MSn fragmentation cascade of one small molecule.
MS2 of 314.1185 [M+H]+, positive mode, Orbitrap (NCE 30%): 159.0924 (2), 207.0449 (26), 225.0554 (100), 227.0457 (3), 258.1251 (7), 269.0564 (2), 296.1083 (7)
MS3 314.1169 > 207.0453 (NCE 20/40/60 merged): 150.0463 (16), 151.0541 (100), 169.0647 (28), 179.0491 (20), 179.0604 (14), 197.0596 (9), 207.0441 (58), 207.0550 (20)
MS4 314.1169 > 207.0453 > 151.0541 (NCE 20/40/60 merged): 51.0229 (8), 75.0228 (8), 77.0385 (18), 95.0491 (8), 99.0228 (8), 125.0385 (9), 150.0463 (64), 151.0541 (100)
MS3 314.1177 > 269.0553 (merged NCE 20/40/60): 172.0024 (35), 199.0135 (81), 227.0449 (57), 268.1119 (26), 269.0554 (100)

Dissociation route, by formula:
C21H16NO2+ -(C7H9N)-> C14H7O2+ -(C2O2)-> C12H7+
Question: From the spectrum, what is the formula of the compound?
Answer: C21H15NO2
Question: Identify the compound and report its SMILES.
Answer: c1c(C)cccc1NC(=O)c1cccc2c1C(=O)c1ccccc1-2
